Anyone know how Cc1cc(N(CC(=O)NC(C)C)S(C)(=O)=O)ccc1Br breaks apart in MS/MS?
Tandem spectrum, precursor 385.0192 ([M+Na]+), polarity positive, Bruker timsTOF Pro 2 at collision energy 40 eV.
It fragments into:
mz <- c(108.043, 109.050, 166.085, 199.987, 199.991, 204.125, 221.974, 306.030, 306.036, 306.042, 308.017, 309.038, 309.046)
intensity <- c(3, 100, 4, 11, 4, 2, 2, 7, 12, 5, 2, 3, 4)
assignment <- c("C4H7NNaO+", "C4H8NNaO+", NA, NA, NA, "C12H16N2O+", NA, NA, "C12H16BrN2NaO+", NA, NA, NA, NA)
CCS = 183.7
